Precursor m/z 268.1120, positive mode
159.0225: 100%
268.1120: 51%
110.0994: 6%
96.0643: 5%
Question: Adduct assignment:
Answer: [M+H-NH3]+
Question: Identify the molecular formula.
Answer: C12H20N4O2S
Question: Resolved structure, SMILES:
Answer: Cc1cnn(C)c1S(=O)(=O)N1CC(N)C2(CCC2)C1
Question: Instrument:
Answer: Bruker timsTOF Pro 2
Question: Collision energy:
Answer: 20 eV
Question: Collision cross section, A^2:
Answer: 155.0
